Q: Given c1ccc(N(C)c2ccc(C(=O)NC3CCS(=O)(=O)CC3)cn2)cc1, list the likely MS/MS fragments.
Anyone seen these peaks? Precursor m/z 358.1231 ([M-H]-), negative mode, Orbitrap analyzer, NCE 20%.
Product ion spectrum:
Abundant: 358.1237 [C18H20N3O3S-] | Less abundant: 214.0981 [C12H12N3O-] | Low abundance: 262.1449, 294.1612 [C18H20N3O-]
